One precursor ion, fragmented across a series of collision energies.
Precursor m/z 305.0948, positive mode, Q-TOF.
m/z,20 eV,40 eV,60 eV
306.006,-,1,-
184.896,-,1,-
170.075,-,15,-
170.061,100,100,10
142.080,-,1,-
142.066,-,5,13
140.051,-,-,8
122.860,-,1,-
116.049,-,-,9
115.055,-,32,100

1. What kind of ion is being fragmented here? [M+H]+
2. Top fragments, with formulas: 170.061 C11H8NO+; 142.066 C10H8N+
3. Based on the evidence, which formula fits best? C15H16N2O3S
4. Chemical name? N-(1,1-dioxo-1lambda6-thiolan-3-yl)-4-phenyl-1H-pyrrole-3-carboxamide
5. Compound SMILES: c1ccccc1-c1c[nH]cc1C(=O)NC1CCS(=O)(=O)C1
